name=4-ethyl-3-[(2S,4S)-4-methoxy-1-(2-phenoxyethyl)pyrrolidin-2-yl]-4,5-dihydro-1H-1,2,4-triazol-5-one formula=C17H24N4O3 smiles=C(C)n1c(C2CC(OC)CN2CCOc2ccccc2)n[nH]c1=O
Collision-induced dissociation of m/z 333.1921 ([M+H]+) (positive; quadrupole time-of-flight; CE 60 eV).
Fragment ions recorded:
67.055; 0.02 = C5H7+ | 68.050; 0.03 = C4H6N+ | 77.039; 0.19 = C6H5+ | 78.035; 0.15 = C5H4N+ | 80.050; 0.04 = C5H6N+ | 82.066; 0.05 = C5H8N+ | 91.055; 0.07 = C7H7+ | 92.050; 0.03 = C6H6N+ | 93.058; 0.14 = C6H7N+ | 93.071; 0.06 = C7H9+ | 94.066; 1.00 = C6H8N+ | 96.081; 0.18 = C6H10N+ | 99.068; 0.02 | 103.055; 0.06 = C8H7+ | 121.065; 0.08 = C8H9O+ | 188.108; 0.16 = C12H14NO+
CCS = 179.5
